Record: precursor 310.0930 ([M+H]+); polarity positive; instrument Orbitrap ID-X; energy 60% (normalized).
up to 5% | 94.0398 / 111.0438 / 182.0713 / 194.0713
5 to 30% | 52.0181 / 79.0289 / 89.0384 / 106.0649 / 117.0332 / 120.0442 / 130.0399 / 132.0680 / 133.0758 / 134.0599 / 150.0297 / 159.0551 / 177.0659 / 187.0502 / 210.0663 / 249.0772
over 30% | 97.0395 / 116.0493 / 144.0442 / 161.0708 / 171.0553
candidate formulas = C11H15F3N3O2P (+1.1 ppm), C15H11N5O3 (-1.5 ppm), C10H11F4N5O2 (+2.7 ppm), C14H15NO7 (+2.8 ppm); 26 CHNOPSFCl formulas within 5 ppm
formula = C15H11N5O3
fragments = 171.0553 C10H7N2O+; 161.0708 C9H9N2O+; 144.0442 C9H6NO+
groups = amide, benzene ring
smiles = NC(=O)c1nccnc1C(=O)Nc1cccc(-c2ncco2)c1
